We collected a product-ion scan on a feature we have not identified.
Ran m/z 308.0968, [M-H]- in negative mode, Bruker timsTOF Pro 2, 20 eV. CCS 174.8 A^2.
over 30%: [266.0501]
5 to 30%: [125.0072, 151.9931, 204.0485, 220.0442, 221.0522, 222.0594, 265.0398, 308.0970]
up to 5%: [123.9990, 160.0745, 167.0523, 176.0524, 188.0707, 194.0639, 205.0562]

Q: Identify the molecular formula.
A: C15H19NO4S
Q: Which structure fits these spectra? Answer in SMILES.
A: CC(C)S(=O)c1ccc(C(=O)N2CCCC2C(=O)O)cc1
